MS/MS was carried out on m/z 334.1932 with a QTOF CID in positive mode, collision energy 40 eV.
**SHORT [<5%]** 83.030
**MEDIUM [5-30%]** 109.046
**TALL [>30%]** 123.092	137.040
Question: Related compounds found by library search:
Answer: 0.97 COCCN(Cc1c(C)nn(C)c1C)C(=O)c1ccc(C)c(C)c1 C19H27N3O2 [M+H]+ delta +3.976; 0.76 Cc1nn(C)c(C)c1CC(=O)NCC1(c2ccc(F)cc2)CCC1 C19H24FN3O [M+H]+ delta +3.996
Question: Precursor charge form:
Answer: [M+H]+
Question: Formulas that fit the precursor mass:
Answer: C9H26F2N7O2P (+1.7 ppm), C18H24FN3O2 (+2.0 ppm), C21H23N3O (+5.4 ppm), C11H21F2N9O (+6.6 ppm), C13H27N5O3S (+7.4 ppm); 26 CHNOPSFCl formulas within 10 ppm
Question: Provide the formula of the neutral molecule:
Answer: C18H24FN3O2
Question: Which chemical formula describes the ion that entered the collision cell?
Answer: C18H25FN3O2+
Question: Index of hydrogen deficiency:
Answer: 8
Question: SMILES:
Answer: C(COC)N(Cc1c(C)nn(C)c1C)C(=O)c1ccc(C)c(F)c1
Question: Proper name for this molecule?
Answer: 3-fluoro-N-(2-methoxyethyl)-4-methyl-N-[(1,3,5-trimethyl-1H-pyrazol-4-yl)methyl]benzamide
